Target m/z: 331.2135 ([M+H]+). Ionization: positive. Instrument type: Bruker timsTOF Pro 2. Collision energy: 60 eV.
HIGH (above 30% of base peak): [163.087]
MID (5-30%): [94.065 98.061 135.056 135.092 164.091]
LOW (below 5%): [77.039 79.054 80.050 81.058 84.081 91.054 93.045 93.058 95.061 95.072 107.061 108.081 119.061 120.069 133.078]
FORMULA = C18H26N4O2
SMILES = Cn1nc2c(c1C(=O)N1CCC(C(=O)N3CCCC3)C1)CCCC2
